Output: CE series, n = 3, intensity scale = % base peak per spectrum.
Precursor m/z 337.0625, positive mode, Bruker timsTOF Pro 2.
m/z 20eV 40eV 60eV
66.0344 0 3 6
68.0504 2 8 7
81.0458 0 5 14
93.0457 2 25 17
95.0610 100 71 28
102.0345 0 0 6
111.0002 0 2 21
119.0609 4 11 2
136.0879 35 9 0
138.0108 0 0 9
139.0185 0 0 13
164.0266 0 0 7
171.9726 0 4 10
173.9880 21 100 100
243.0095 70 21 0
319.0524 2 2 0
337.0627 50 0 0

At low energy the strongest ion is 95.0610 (C5H7N2+), but at high energy 173.9880 (C7H6Cl2N+) outgrows it.
Q: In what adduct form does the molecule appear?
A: [M+H]+
Q: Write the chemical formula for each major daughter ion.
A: 243.0095 C10H9Cl2N2O+, 173.9880 C7H6Cl2N+, 119.0609 C7H7N2+, 111.0002 C6H4Cl+, 95.0610 C5H7N2+, 81.0458 C4H5N2+
Q: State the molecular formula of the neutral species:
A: C15H14Cl2N4O
Q: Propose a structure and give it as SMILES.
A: O=C1C(NCc2cncnc2)CCN1c1ccc(Cl)cc1Cl
Q: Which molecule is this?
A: 1-(2,4-dichlorophenyl)-3-{[(pyrimidin-5-yl)methyl]amino}pyrrolidin-2-one
